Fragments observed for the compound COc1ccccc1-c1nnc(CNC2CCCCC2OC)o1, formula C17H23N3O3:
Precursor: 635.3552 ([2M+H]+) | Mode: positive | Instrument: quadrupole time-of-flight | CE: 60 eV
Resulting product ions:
80.0512 2 = C5H6N+
81.0711 20 = C6H9+
91.0559 4 = C7H7+
107.0486 2 = C7H7O+
110.0964 43 = C7H12N+
113.0966 4 = C7H13O+
119.0495 2
120.0450 5
142.1233 100 = C8H16NO+
177.0665 77 = C9H9N2O2+
206.0914 4 = C10H12N3O2+
Ion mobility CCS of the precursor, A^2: 245.7
